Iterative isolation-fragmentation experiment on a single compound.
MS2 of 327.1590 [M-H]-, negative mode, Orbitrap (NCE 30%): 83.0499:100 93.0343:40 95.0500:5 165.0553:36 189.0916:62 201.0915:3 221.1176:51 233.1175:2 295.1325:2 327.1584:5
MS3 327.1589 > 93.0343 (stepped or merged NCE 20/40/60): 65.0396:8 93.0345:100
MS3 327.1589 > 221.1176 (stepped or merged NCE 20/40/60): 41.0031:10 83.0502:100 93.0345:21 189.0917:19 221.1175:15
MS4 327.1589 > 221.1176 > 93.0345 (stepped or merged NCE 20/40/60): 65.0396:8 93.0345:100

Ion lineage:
C20H23O4- -(C14H18O3)-> C6H5O-
C20H23O4- -(C7H6O)-> C13H17O3- -(C7H12O2)-> C6H5O-
formula: C20H24O4
smiles: COC(CCc1ccc(O)cc1)CC(=O)CCc1ccc(O)cc1
